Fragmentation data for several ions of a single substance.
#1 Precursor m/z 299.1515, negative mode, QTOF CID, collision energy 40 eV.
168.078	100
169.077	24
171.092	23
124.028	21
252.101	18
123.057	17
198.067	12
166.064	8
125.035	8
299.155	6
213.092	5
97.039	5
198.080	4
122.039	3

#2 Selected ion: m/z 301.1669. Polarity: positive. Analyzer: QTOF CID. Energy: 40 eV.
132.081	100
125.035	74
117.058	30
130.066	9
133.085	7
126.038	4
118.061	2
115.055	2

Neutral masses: 300.1588 from 299.1515 as [M-H]-, 300.1596 from 301.1669 as [M+H]+.
1. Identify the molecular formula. C16H20N4O2
2. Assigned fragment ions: from the [M+H]+ precursor, 132.081 C9H10N+, 130.066 C9H8N+, 125.035 C5H5N2O2+, 117.058 C8H7N+
3. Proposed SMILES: CCN(C(=O)c1cc(O)n(C)n1)C1CCCc2cccnc21
